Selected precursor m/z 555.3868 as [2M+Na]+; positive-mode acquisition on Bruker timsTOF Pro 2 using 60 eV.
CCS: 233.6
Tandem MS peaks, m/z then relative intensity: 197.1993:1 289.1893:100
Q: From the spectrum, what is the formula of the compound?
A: C15H26N2O2
Q: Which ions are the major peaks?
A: 289.1893 C15H26N2NaO2+
Q: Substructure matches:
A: amide; lactam; piperidine
Q: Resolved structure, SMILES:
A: C1CN(C(=O)C(C)C)CCC1CN1CCCCC1=O
